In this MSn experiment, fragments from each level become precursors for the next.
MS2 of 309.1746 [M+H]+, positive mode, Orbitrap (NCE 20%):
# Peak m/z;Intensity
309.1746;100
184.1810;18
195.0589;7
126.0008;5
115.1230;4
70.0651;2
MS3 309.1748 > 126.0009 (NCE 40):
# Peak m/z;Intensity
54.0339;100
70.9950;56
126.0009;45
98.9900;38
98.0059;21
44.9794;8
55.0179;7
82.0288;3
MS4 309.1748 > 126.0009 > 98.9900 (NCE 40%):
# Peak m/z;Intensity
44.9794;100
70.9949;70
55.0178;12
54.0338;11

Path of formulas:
C15H25N4OS+ -(C10H21N3)-> C5H4NOS+ -(CHN)-> C4H3OS+
FORMULA: C15H24N4OS
SMILES: CCN1CCN(C2CCN(C(=O)Cc3cncs3)C2)CC1
